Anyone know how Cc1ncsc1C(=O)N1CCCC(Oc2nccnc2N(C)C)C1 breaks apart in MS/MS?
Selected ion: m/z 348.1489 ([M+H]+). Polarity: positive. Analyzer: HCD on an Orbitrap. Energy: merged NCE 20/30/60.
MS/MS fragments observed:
| m/z | RA [%] | assignment |
| --- | --- | --- |
| 55.054 | 11 | C4H7+ |
| 56.049 | 26 | C3H6N+ |
| 84.081 | 40 |  |
| 126.001 | 79 |  |
| 209.074 | 69 |  |
| 250.115 | 14 |  |
| 270.121 | 100 |  |
| 348.148 | 7 |  |
